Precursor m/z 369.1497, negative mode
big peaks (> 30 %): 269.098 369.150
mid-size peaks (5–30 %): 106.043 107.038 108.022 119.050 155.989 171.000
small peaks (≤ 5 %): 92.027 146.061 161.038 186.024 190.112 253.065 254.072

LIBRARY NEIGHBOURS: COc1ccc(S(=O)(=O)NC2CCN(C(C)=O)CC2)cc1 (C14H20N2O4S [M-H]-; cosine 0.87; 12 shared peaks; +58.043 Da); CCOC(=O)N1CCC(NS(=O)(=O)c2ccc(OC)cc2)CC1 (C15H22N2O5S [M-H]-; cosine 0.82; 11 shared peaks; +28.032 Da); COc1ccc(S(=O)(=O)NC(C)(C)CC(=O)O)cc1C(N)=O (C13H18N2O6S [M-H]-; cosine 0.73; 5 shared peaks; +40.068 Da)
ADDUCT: [M-H]-
FORMULA: C17H26N2O5S
FRAGMENTS: 269.098 C12H17N2O3S-, 254.072 C11H14N2O3S-, 186.024 C7H8NO3S-, 171.000 C6H5NO3S-, 155.989 C6H4O3S-, 108.022 C6H4O2-, 107.038 C6H5NO-, 106.043 C7H6O-
SMILES: COc1ccc(S(=O)(=O)NC2CCN(C(=O)OC(C)(C)C)CC2)cc1
INSTRUMENT: Bruker timsTOF Pro 2
COLLISION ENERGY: stepped 20/40/60 eV
CCS: 198.0
